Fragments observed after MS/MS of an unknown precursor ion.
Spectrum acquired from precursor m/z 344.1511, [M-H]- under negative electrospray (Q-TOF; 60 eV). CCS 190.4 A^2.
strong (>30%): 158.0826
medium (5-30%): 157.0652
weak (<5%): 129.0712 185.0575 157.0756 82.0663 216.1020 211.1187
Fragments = 158.0826 C7H12NO3-, 157.0652 C11H9O-, 129.0712 C10H9-
Formula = C19H23NO5
Rdbe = 9
Groups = carboxylic acid, amide, benzene ring, furan
Smiles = OC(=O)CN(C(=O)Cc1coc2cc(C)c(C)cc12)C1CCOCC1
Name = 2-[2-(5,6-dimethyl-1-benzofuran-3-yl)-N-(oxan-4-yl)acetamido]acetic acid
